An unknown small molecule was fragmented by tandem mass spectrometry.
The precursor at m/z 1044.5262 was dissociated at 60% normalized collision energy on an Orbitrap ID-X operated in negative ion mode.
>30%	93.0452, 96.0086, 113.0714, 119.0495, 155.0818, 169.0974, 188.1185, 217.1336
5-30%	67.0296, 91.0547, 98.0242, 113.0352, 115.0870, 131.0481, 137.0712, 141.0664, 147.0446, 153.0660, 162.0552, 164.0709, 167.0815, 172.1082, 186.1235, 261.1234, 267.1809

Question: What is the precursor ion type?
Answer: [M-H]-
Question: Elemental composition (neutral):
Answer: C50H71N13O12
Question: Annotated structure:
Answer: CCC(C)C(NC(=O)C(Cc1ccc(O)cc1)NC(=O)C(NC(=O)C(CCCN=C(N)N)NC(=O)C(N)CC(=O)O)C(C)C)C(=O)NC(Cc1cnc[nH]1)C(=O)N1CCCC1C(=O)NC(Cc1ccccc1)C(=O)O
Question: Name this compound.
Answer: Angiotensin ii
